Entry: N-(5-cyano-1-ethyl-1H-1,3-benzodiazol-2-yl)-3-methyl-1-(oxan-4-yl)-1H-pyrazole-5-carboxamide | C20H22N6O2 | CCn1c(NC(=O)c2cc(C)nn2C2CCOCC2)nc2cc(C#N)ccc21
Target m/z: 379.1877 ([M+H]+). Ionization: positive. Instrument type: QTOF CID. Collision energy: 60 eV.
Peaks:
83.060 43 C4H7N2+
109.040 999 C5H5N2O+
119.061 24 C7H7N2+
144.056 103 C8H6N3+
159.067 156 C8H7N4+
171.067 193 C9H7N4+
185.046 64 C9H5N4O+
187.098 162 C10H11N4+
195.067 21 C11H7N4+
199.098 196
213.077 25 C11H9N4O+
